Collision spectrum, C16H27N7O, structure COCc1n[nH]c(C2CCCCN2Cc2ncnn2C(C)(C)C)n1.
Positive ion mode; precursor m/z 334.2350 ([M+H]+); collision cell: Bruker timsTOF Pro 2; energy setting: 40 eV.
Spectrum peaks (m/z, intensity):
mz	relative abundance	ion
96.082	11	C6H10N+
108.082	4
120.082	5
134.073	7	C7H8N3+
148.088	11	C8H10N3+
149.108	19
160.088	7	C9H10N3+
165.114	55	C8H13N4+
177.114	12	C9H13N4+
180.114	7	C9H14N3O+
209.140	100	C10H17N4O+
Collision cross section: 181.8
